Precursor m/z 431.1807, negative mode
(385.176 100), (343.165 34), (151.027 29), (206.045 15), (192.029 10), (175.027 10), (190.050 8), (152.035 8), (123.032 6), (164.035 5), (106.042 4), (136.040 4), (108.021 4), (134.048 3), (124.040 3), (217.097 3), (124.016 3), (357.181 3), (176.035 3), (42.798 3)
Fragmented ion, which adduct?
[M+HCOO]-
What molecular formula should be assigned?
C21H26N2O5
Which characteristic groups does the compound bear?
lactam; phenol; alcohol; methoxy; secondary amine; benzene ring
In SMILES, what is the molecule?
COc1ccc(CC(C)(C)NCC(O)c2cc(O)cc3c2OCC(=O)N3)cc1
Name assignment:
Olodaterol
Which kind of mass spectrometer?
Orbitrap ID-X, MSn scans merged into one pseudo-MS2
CE:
NCE 15/20/40/60 merged
